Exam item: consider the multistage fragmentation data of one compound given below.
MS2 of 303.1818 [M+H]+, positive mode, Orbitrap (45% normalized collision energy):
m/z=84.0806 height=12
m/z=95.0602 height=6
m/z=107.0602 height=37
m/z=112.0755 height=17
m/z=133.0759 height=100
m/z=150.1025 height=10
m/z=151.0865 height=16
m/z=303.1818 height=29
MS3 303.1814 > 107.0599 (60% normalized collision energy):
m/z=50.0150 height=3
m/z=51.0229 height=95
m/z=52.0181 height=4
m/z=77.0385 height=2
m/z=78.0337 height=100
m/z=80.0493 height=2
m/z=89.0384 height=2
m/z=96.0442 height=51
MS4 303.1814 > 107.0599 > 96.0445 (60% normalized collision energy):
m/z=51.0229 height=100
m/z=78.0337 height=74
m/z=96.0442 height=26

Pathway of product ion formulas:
C16H23N4O2+ -(C10H16N2O2)-> C6H7N2+
Formula: C16H22N4O2
Smiles: CC(=O)N1CCC(C(=O)NC2CN(c3ccccn3)C2)CC1
Name: 1-acetyl-N-[1-(pyridin-2-yl)azetidin-3-yl]piperidine-4-carboxamide
